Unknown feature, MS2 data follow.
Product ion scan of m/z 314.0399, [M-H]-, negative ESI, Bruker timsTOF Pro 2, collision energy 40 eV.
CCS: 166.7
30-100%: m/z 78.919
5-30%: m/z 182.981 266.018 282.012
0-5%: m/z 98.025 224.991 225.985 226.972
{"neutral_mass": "315.0470", "precursor_ion": "C13H17BrNO3-", "fragments": "266.018 C12H13BrNO-, 182.981 C8H8Br-, 78.919 Br-", "diagnostic_ions": "78.919 = bromide", "formula": "C13H18BrNO3", "rdbe": "5", "groups": "amide; alcohol; benzene ring; aryl bromide", "smiles": "Cc1cc(C(=O)NC(C)(CO)CO)c(C)cc1Br"}
